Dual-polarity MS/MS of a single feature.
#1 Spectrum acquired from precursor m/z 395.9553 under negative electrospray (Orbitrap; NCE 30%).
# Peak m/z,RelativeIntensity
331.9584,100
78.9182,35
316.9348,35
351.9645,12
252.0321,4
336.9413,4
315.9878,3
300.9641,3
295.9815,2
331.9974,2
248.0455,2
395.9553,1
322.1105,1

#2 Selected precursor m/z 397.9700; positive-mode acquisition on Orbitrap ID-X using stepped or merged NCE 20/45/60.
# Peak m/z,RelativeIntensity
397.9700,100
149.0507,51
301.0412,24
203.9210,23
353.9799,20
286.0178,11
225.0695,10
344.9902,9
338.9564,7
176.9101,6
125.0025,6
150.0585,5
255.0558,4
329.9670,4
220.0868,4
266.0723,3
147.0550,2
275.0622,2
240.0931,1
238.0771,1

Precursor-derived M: 396.9626 from 395.9553 as [M-H]-; 396.9627 from 397.9700 as [M+H]+.
{"formula": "C15H10BrClFN3O2", "fragments": "from the [M-H]- precursor, 351.9645 C14H9BrClFN3-, 331.9584 C14H8BrClN3-, 315.9878 C14H8BrFN3-", "class": "Benzene and substituted derivatives / Benzoic acids and derivatives", "smiles": "Cn1cnc2c(F)c(Nc3ccc(Br)cc3Cl)c(C(=O)O)cc21"}
